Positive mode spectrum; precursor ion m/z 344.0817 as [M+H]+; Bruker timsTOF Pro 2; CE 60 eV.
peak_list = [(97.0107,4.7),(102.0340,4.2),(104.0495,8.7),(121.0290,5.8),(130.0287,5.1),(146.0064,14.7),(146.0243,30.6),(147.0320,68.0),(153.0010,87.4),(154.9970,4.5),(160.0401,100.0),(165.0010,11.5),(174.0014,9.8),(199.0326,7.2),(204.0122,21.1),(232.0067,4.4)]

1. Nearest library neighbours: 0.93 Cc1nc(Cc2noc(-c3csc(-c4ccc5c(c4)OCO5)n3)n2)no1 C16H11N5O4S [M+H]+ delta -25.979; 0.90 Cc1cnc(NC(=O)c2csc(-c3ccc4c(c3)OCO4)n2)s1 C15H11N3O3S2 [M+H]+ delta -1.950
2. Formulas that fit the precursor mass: C15H13N5O3S (+1.5 ppm), C10H20Cl2N5O2P (+3.7 ppm), C11H19Cl2F4NO2 (+4.4 ppm), C14H17NO7S (+5.4 ppm), C15H13F4N3S (-6.4 ppm); 95 CHNOPSFCl formulas within 10 ppm
3. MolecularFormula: C15H13N5O3S
4. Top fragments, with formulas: 232.0067 C11H6NO3S+, 204.0122 C10H6NO2S+, 174.0014 C9H4NOS+, 146.0064 C8H4NS+, 121.0290 C7H5O2+
5. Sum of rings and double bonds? 12
6. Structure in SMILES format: c1sc(-c2ccc3c(c2)OCO3)nc1C(=O)Nc1nnn(C)c1C
